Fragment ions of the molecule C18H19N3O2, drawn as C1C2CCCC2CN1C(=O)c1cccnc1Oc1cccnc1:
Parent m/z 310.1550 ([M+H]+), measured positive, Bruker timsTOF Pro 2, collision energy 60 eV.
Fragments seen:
mz 78.034 intensity 946 <C5H4N+>; mz 116.050 intensity 557; mz 118.064 intensity 433 <C8H8N+>; mz 145.077 intensity 462 <C9H9N2+>; mz 155.061 intensity 583 <C10H7N2+>; mz 156.069 intensity 563 <C10H8N2+>; mz 171.055 intensity 515 <C10H7N2O+>; mz 199.051 intensity 1000 <C11H7N2O2+>
